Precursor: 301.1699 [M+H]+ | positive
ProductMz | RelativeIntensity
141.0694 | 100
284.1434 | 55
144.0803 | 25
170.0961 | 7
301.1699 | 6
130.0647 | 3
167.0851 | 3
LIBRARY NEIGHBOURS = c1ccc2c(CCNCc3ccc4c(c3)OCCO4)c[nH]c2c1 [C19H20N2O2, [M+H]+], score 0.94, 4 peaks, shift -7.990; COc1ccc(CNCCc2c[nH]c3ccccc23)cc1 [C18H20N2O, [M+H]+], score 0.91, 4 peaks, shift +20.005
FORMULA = C21H20N2
FRAGMENTS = 284.1434 C21H18N+; 170.0961 C12H12N+; 144.0803 C10H10N+; 141.0694 C11H9+; 130.0647 C9H8N+
CLASS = Naphthalenes
GROUPS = secondary amine; benzene ring; indole
SMILES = c1ccc2c(CNCCc3c[nH]c4ccccc34)cccc2c1
INSTRUMENT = Orbitrap ID-X
COLLISION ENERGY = 20% (normalized)
